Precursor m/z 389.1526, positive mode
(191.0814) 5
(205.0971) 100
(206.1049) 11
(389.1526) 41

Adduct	[M+H]+
Formula	C20H24N2O4S
Smiles	COc1ccc(NS(=O)(=O)c2c(C)cc(C)cc2C)cc1N1CCCC1=O
Instrument	Orbitrap ID-X
Collision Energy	20% (normalized)
